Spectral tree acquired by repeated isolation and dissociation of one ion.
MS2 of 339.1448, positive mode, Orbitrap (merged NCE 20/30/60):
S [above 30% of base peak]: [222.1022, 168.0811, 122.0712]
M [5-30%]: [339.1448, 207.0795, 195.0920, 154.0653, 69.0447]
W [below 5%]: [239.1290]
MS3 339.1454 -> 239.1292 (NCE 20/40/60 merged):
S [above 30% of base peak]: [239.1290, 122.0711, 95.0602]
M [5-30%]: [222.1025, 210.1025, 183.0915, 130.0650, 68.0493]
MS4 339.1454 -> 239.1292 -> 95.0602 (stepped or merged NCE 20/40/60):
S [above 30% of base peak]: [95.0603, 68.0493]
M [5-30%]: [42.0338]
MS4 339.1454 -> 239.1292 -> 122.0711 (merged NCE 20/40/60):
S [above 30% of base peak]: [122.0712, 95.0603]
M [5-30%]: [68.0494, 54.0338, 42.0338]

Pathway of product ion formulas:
C18H19N4O3+ -(C4H4O3)-> C14H15N4+ -(C9H8N2)-> C5H7N2+
C18H19N4O3+ -(C4H4O3)-> C14H15N4+ -(C8H7N)-> C6H8N3+
adduct	[M+H]+
formula	C18H18N4O3
class	Organoheterocyclic compounds / Imidazopyridines
smiles	c12nc[nH]c1CCN(C(=O)CCC(=O)O)C2c1cccc2[nH]ccc12
